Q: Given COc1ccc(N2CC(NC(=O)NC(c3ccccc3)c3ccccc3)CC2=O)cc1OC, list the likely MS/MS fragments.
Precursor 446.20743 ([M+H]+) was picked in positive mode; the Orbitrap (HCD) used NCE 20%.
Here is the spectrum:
# Ion m/z  relative abundance
167.08554  1.00
220.09700  0.63
227.11719  0.04
237.12354  0.11
446.20828  0.06
